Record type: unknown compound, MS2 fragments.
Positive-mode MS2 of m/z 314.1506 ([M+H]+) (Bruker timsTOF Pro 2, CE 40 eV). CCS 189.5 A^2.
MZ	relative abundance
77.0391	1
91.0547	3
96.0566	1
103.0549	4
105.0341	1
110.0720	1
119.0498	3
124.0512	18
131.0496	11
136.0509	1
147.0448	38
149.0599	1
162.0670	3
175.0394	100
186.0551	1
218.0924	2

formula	C17H19N3O3
smiles	CCCOc1ccc2c(c1)OCC(C(=O)Nc1cnn(C)c1)=C2
name	N-(1-methyl-1H-pyrazol-4-yl)-7-propoxy-2H-chromene-3-carboxamide
